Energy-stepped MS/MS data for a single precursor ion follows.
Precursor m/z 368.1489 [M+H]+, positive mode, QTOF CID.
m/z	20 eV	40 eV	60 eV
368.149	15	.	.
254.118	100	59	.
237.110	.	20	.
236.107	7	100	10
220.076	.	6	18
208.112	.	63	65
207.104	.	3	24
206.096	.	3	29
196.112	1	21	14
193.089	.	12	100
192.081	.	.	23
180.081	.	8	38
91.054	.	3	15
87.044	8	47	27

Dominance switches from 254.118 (C16H16NO2+) to 193.089 (C14H11N+) across the collision energy range.
fragments	254.118 C16H16NO2+; 236.107 C16H14NO+; 220.076 C15H10NO+; 208.112 C15H14N+; 206.096 C15H12N+; 196.112 C14H14N+; 193.089 C14H11N+; 192.081 C14H10N+
formula	C21H21NO5
smiles	O=C(OCC(=O)N1c2ccccc2CCc2ccccc21)C1COCCO1
